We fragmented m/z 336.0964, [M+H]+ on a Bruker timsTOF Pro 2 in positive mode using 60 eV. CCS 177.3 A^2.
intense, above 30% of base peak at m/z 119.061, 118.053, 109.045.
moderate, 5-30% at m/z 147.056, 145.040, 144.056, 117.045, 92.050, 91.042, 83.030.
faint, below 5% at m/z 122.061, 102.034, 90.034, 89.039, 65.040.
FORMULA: C16H12F3N3O2
SMILES: O=C(NCc1ccccc1OC(F)(F)F)c1c[nH]c2ncccc12
NAME: N-{[2-(trifluoromethoxy)phenyl]methyl}-1H-pyrrolo[2,3-b]pyridine-3-carboxamide
